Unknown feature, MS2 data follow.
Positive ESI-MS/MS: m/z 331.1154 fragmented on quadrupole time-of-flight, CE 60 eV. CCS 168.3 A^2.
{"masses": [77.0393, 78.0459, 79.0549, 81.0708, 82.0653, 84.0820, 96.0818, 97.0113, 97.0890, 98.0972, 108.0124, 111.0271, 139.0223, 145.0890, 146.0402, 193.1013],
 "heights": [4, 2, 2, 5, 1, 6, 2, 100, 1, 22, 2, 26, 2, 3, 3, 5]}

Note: [M+H]+ assumed; M = 331.1154 - 1.0073 = 330.1081 Da.
Within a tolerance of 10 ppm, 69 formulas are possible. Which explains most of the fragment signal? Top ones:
C11H15FN6O5 -2.0 ppm, 100%
C14H22N2O3S2 +2.8 ppm, 100%
C12H19FN6S2 -4.7 ppm, 100%
Tied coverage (C14H22N2O3S2 / C11H15FN6O5). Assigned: C14H22N2O3S2 | +2.8 ppm | RDBE 5
Product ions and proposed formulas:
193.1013 C7H17N2O2S+, loss of C7H6OS
111.0271 C6H7S+, loss of C8H16N2O3S
98.0972 C6H12N+, loss of C8H11NO3S2
97.0113 C5H5S+, loss of C9H18N2O3S
84.0820 C5H10N+, loss of C9H13NO3S2; tetrahydropyridinium (piperidine type)
Explained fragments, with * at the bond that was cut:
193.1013 *N1CCCCC1CNS(C)(=O)=O
111.0271 *CCc1ccsc1
98.0972 *CC1CCCCN1*
97.0113 *Cc1ccsc1
Final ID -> CS(=O)(=O)NCC1CCCCN1C(=O)CCc1ccsc1 | C14H22N2O3S2
Stereochemistry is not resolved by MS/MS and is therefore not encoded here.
